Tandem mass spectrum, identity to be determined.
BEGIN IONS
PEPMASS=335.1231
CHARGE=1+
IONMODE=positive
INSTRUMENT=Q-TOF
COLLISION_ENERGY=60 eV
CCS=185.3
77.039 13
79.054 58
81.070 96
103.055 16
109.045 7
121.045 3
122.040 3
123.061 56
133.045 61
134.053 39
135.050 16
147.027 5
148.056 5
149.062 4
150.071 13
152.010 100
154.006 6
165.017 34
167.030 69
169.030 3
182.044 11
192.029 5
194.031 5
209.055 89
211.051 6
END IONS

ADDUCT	[M+H]+
FORMULA	C17H19FN2O2S
GROUPS	amide, alcohol, benzene ring, thiazole, aryl fluoride
SMILES	Cc1sc(NC(=O)C2CCC(O)CC2)nc1-c1ccc(F)cc1
